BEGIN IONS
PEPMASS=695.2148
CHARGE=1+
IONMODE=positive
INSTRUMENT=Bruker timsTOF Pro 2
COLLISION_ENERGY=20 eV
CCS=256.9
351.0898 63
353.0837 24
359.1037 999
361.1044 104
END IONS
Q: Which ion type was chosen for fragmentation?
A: [2M+Na]+
Q: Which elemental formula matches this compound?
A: C16H20N2O4S
Q: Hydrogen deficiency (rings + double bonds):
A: 8
